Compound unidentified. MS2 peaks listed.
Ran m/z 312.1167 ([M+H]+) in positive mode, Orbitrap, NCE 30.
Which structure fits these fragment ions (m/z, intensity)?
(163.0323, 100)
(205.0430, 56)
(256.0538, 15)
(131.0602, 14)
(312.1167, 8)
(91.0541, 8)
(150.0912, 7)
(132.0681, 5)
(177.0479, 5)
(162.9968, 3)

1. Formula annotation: C17H17N3OS
2. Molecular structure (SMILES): O=C(CSCc1nc2ccccc2[nH]1)NCc1ccccc1
3. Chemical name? 2-[(1H-benzimidazol-2-ylmethyl)sulfanyl]-N-benzylacetamide
